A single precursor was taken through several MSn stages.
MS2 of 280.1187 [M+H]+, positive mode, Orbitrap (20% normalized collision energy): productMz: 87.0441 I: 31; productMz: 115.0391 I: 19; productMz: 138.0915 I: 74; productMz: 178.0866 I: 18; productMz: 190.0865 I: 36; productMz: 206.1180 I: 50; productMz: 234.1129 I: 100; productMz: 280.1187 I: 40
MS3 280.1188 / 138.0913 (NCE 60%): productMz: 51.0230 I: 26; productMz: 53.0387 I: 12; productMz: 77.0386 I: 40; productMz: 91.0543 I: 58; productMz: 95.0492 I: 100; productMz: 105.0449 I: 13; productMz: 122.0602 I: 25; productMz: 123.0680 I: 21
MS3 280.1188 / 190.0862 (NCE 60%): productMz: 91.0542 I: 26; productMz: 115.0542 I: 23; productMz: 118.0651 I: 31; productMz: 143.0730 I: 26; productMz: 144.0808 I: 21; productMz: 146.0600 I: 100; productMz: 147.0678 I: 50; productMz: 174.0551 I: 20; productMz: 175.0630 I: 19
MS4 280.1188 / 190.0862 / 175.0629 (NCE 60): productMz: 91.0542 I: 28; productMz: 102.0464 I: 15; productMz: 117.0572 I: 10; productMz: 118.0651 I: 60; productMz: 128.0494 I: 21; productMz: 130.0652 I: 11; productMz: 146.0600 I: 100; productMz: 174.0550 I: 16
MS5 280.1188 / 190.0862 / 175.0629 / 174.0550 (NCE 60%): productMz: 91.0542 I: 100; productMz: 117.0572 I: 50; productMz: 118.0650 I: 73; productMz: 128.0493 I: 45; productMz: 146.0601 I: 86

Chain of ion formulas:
C14H18NO5+, minus C6H6O4 gives C8H12NO+
C14H18NO5+, minus C3H6O3 gives C11H12NO2+, minus CH3 gives C10H9NO2+, minus H gives C10H8NO2+
Formula: C14H17NO5
Smiles: Cc1ccc(NC(=O)C2CCC(C(=O)O)O2)c(C)c1O
Name: rac-(2R,5S)-5-[(3-hydroxy-2,4-dimethylphenyl)carbamoyl]oxolane-2-carboxylic acid
